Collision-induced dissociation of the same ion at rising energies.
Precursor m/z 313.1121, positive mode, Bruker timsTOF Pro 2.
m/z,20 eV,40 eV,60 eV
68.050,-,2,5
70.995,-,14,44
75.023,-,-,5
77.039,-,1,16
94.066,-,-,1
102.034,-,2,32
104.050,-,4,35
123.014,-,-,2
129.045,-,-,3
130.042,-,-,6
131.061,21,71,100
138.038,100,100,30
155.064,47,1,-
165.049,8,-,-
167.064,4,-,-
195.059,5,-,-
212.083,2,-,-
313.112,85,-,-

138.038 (C7H8NS+) dominates at low energy and 131.061 (C8H7N2+) at high energy.
{"adduct": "[M+H]+", "fragments": "155.064 C7H11N2S+; 138.038 C7H8NS+; 131.061 C8H7N2+; 104.050 C7H6N+; 102.034 C7H4N+; 77.039 C6H5+", "formula": "C16H16N4OS", "smiles": "N#Cc1ccc(NCC(=O)NCc2csc(C3CC3)n2)cc1"}
